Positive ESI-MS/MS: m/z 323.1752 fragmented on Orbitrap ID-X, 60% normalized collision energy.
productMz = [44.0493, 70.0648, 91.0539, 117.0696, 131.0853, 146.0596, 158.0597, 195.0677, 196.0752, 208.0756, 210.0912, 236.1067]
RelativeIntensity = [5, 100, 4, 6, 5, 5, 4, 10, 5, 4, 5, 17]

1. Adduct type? [M+H]+
2. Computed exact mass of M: 322.1681
3. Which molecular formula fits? C20H22N2O2
4. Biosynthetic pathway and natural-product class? Alkaloids > Tryptophan alkaloids > Corynanthe type
5. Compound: Gelsemine
6. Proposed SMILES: C=CC12CN(C)C3C4COC(CC41)C1(C(=O)Nc4ccccc41)C32
7. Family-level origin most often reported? Gelsemiaceae
